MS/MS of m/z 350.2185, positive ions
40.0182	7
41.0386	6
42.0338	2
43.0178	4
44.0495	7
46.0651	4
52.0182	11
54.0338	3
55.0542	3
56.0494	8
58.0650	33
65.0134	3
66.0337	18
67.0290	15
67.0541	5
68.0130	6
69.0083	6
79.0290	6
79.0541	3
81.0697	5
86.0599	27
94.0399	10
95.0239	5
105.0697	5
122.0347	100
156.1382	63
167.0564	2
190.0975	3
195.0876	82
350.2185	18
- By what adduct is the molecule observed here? [M+H]+
- Monoisotopic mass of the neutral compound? 349.2114
- What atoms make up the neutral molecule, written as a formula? C17H27N5O3
- 2D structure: CN(C)C(=O)Cn1ccc(NC(=O)N2CCC3(CCOCC3)CC2)n1
- Instrument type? Orbitrap ID-X, MSn scans merged into one pseudo-MS2
- CE: stepped or merged NCE 20/30/40/60
